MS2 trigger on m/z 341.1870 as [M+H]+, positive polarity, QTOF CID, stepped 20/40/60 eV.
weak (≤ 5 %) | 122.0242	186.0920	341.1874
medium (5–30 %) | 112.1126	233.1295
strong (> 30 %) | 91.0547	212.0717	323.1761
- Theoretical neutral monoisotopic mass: 340.1787
- Give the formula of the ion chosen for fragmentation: C20H25N2O3+
- Base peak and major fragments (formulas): 323.1761 C20H23N2O2+, 212.0717 C13H10NO2+, 91.0547 C7H7+
- Give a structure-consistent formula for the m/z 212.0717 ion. C13H10NO2+
- Which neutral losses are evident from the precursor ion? H2O (water) to 323.1761
- Signature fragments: 91.0547 = benzyl/tropylium
- Which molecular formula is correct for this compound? C20H24N2O3
- Number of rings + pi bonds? 10
- What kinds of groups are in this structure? amide; alcohol; benzene ring; pyridine; pyrrolidine
- Proposed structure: CC(C)(O)C1CCCN1C(=O)c1ccc(OCc2ccccc2)nc1
